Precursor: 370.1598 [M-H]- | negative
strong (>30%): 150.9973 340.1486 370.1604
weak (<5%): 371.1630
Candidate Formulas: C18H19F2N7 (+0.2 ppm), C20H25N3O2S (+0.9 ppm), C19H27ClFNO3 (+2.0 ppm), C8H22F5N9S (+8.5 ppm); 71 CHNOPSFCl formulas within 10 ppm
Formula: C20H25N3O2S
Fragments: 340.1486 C19H22N3OS-; 150.9973 C6H3N2OS-
Neutral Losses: CH2O (formaldehyde) to 340.1486
Groups: urea; benzene ring; thiazole
Smiles: Cc1cccc(C2CCCCCN2C(=O)Nc2nc3c(s2)COCC3)c1
Instrument: Bruker timsTOF Pro 2
Collision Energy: 20 eV
Ccs: 200.7
